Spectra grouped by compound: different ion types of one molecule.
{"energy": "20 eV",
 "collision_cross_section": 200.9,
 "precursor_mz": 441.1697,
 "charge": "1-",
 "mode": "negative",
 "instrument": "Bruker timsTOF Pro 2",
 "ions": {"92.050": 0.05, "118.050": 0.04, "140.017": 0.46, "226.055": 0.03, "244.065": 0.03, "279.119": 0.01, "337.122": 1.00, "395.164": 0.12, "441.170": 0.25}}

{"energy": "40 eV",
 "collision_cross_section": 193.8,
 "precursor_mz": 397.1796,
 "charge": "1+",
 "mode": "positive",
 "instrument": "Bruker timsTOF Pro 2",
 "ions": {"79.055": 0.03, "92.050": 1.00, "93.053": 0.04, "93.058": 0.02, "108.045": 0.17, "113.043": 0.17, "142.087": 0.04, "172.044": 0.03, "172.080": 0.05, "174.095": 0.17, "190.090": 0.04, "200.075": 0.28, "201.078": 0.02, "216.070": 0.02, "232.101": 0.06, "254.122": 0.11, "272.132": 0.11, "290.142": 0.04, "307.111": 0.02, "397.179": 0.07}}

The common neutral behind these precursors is 396.1715 from 441.1697 as [M+HCOO]-, 396.1723 from 397.1796 as [M+H]+.
Empirical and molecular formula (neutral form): C19H28N2O5S. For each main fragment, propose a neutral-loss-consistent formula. from the [M+HCOO]- precursor, 395.164 C19H27N2O5S-; 337.122 C16H21N2O4S-; 140.017 C6H6NOS-; 118.050 C4H8NO3-; 92.050 C6H6N-. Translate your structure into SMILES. CC(C)(O)C(O)C(=O)N1CCOC2(CCS(=O)(=Nc3ccccc3)CC2)C1.
